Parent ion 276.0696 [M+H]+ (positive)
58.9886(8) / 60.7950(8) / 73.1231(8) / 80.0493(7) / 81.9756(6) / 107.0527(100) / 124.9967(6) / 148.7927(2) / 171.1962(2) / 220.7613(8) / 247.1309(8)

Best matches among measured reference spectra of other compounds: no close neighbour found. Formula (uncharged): C14H13NO3S. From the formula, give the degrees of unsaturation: 9. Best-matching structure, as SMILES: O=C(NCc1cccs1)C1COc2ccccc2O1. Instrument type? Bruker timsTOF Pro 2. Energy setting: 20 eV.
